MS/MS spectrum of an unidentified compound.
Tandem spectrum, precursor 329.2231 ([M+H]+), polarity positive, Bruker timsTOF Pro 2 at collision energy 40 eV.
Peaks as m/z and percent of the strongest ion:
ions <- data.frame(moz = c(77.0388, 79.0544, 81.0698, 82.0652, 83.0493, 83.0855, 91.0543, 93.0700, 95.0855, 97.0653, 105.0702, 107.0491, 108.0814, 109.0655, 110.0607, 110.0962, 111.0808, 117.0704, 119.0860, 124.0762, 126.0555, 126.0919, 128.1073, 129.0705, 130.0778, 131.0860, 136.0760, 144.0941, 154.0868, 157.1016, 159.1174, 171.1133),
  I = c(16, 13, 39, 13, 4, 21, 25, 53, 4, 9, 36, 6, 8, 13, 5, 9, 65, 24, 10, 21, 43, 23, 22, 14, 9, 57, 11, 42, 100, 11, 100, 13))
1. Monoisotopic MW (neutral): 328.2151
2. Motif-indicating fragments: 91.0543 = benzyl/tropylium
3. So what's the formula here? C20H28N2O2
4. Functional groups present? urea; benzene ring; pyrrolidine
5. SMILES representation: Cc1cccc(C2CC2C(C)NC(=O)N2CCC3(CCOC3)C2)c1
